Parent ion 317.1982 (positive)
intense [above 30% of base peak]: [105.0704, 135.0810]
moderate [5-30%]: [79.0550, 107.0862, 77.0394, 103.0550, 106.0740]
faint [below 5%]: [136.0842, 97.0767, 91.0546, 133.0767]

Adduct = [M+H]+
Candidate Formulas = C12H27F3N4S (+0.2 ppm), C14H25FN4O3 (-0.5 ppm), C17H24N4O2 (+3.2 ppm), C16H28O6 (+7.4 ppm); 19 CHNOPSFCl formulas within 10 ppm
Formula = C17H24N4O2
Fragments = 135.0810 C9H11O+, 107.0862 C8H11+, 105.0704 C8H9+, 79.0550 C6H7+, 77.0394 C6H5+
Diagnostic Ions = 77.0394 = phenyl
Smiles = COc1ccc(C)cc1CN1CCN(Cc2noc(C)n2)CC1
Instrument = Bruker timsTOF Pro 2
Collision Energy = 40 eV
Ccs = 179.1
